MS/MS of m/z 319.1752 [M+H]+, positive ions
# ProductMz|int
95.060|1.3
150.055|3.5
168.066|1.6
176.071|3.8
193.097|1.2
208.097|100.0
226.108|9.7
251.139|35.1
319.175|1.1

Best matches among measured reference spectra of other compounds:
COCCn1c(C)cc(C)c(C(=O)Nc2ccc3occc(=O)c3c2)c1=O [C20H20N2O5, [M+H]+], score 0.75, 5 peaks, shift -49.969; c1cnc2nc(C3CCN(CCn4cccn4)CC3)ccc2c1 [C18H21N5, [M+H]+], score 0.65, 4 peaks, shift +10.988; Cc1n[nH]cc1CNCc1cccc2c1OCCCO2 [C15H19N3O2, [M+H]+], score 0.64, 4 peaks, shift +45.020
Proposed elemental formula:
C16H22N4O3
Parent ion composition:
C16H23N4O3+
Fragment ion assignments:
251.139 C13H19N2O3+, 208.097 C11H14NO3+, 176.071 C10H10NO2+, 150.055 C8H8NO2+
Which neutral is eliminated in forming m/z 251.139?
C3H4N2
Degree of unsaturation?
8
Which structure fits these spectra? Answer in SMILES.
COCCn1c(C)cc(C)c(C(=O)NCCn2cccn2)c1=O
Instrument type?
Orbitrap ID-X
Energy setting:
30% (normalized)
